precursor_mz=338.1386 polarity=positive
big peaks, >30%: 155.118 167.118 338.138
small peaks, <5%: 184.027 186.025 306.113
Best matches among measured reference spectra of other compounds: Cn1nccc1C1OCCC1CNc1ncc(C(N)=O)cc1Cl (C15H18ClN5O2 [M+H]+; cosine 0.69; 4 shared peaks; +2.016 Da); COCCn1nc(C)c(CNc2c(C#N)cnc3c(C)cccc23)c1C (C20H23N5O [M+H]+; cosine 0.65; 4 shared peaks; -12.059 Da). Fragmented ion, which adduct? [M+H]+. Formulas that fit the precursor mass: C15H20ClN5O2 (+2.3 ppm), C15H28ClNOS2 (+3.7 ppm), C10H21Cl2N9 (+4.8 ppm), C12H23F4NO3S (-6.4 ppm); 56 CHNOPSFCl formulas within 10 ppm. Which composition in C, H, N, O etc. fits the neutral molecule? C15H20ClN5O2. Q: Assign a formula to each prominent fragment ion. 184.027 C7H7ClN3O+; 167.118 C9H15N2O+; 155.118 C8H15N2O+. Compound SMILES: C(Cn1nc(C)c(CNc2ncc(C(N)=O)cc2Cl)c1C)OC. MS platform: Bruker timsTOF Pro 2. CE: 20 eV. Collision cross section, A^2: 181.5.
